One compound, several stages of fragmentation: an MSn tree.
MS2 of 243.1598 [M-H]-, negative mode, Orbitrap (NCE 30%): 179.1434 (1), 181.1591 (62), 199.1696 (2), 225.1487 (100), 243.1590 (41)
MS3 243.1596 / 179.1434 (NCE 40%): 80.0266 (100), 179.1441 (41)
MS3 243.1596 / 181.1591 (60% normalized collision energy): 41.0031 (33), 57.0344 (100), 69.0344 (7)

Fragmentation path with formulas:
C13H23O4-, minus CH4O3 gives C12H19O-
C13H23O4-, minus CH2O3 gives C12H21O-
Composition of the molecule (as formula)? C13H24O4. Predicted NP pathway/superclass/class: Fatty acids / Fatty Acids and Conjugates / Dicarboxylic acids. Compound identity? Tridecanedioic acid. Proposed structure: O=C(O)CCCCCCCCCCCC(=O)O. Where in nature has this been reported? Arabidopsis thaliana.
